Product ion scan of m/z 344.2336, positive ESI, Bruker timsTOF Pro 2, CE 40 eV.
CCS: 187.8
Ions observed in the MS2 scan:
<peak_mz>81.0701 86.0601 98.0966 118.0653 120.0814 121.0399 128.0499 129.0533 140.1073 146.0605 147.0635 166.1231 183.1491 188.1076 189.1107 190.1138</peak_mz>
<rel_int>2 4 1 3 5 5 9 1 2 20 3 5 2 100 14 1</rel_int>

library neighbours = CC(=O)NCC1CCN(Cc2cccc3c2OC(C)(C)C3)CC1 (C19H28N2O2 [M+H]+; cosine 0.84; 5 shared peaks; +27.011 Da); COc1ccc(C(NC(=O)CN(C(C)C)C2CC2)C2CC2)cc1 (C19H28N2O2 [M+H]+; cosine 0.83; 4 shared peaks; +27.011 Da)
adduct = [M+H]+
candidate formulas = C13H29N9S (-1.0 ppm), C20H29N3O2 (+1.0 ppm), C10H27F2N9O2 (+2.2 ppm), C15H29F4N3O (+4.8 ppm), C13H26FN9O (+5.5 ppm); 20 CHNOPSFCl formulas within 10 ppm
formula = C20H29N3O2
smiles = CC(=O)NC1CCC(NCCCC(=O)N2CCc3ccccc32)CC1
